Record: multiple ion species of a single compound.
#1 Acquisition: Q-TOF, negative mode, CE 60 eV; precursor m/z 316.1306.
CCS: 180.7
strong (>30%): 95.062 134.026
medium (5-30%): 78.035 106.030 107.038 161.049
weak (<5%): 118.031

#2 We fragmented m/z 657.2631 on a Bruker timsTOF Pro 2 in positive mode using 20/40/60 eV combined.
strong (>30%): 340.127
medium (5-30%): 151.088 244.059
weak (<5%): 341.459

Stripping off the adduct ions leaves 317.1379 from 316.1306 as [M-H]-, 317.1369 from 657.2631 as [2M+Na]+.
{"formula": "C16H19N3O4", "fragments": "from the [2M+Na]+ precursor, 340.127 C16H19N3NaO4+, 244.059 C11H11NNaO4+, 151.088 C8H11N2O+", "smiles": "c1(OC)ccc(NC(=O)CCn2nc(C)cc2C)c(C(=O)O)c1"}
